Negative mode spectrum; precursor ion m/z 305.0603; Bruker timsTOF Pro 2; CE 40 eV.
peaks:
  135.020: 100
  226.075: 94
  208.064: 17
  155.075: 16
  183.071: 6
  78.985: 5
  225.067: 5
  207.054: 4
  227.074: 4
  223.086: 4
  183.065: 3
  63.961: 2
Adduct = [M-H]-
Formula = C14H14N2O4S
Smiles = CS(=O)(=O)Cc1cccc(C(=O)Nc2ncccc2O)c1
